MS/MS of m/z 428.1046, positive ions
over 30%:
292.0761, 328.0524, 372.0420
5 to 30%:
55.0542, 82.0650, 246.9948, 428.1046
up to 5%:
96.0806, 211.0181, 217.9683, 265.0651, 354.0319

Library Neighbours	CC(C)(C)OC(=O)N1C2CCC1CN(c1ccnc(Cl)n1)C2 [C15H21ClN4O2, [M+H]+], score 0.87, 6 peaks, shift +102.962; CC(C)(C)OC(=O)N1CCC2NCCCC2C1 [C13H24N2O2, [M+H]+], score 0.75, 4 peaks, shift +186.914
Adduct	[M+H]+
Neutral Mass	427.0978
Formula	C18H20Cl2FN5O2
Neutral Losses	C4H8 (butene) to 372.0420, C5H8O2 (a Boc group, as isobutene + CO2) to 328.0524
Name	TERT-BUTYL 3-(2,7-DICHLORO-8-FLUOROPYRIDO[4,3-D]PYRIMIDIN-4-YL)-3,8-DIAZABICYCLO[3.2.1]OCTANE-8-CARBOXYLATE
Smiles	CC(C)(C)OC(=O)N1C2CCC1CN(c1nc(Cl)nc3c(F)c(Cl)ncc13)C2
Instrument	Orbitrap ID-X, MSn scans merged into one pseudo-MS2
Collision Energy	stepped or merged NCE 20/30/40/60
